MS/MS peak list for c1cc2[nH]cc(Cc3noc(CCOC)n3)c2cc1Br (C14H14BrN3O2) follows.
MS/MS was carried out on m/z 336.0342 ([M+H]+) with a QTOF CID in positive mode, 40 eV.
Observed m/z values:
170.0721	17	C10H8N3+
171.0797	100
207.9764	95	C9H7BrN+
208.9749	19
209.9790	52
222.9874	16
232.9715	24
249.9981	25	C10H9BrN3+
